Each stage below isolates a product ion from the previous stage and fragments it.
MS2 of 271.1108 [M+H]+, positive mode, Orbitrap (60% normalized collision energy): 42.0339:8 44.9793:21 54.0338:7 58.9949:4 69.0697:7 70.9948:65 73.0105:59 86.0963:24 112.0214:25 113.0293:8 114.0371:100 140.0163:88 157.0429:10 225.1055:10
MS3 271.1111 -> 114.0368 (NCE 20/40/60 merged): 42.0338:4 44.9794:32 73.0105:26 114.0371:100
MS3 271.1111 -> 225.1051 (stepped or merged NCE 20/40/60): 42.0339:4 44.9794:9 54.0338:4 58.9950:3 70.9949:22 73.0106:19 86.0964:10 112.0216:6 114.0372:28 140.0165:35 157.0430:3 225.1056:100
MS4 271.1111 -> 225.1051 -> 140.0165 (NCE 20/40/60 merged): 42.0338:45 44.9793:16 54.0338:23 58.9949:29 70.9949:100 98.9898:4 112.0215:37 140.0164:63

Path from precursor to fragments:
C12H19N2O3S+ -(C7H11NO3)-> C5H8NS+
C12H19N2O3S+ -(CH2O2)-> C11H17N2OS+ -(C5H11N)-> C6H6NOS+
Best-fit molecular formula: C12H18N2O3S
Annotated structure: CCC(C)C(NC(=O)c1sc(C)nc1C)C(=O)O
